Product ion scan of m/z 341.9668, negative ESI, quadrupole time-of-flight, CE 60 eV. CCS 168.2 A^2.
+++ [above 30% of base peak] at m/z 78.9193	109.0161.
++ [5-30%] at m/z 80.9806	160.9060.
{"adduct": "[M-H]-", "formula": "C10H10BrN5O2S", "fragments": "109.0161 C3HN4O-, 80.9806 C4HS-, 78.9193 Br-", "rdbe": "8", "name": "5-bromo-N-{1-[(methylcarbamoyl)methyl]-1H-1,2,4-triazol-3-yl}thiophene-2-carboxamide", "smiles": "CNC(=O)Cn1cnc(NC(=O)c2ccc(Br)s2)n1"}
